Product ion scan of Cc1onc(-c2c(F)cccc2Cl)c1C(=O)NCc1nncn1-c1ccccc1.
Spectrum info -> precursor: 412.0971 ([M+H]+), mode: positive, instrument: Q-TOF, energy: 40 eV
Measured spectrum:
- MAJOR, 30-100%: 195.997 [C9H4ClFNO+]
- MODERATE, 5-30%: 146.072 / 158.072 / 168.002 [C8H4ClFN+] / 175.099
- MINOR, 0-5%: 131.061
CCS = 190.4
